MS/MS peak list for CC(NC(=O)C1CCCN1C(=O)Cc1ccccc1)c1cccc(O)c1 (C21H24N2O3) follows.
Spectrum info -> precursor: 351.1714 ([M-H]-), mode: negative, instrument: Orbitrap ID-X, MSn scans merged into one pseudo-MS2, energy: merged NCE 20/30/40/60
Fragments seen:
INTENSE: 119.050 [C8H7O-],233.130 [C13H17N2O2-] | MODERATE: 113.072 [C5H9N2O-] | FAINT: 41.998 [CNO-],91.055 [C7H7-],93.035 [C6H5O-],136.077 [C8H10NO-],351.171 [C21H23N2O3-]
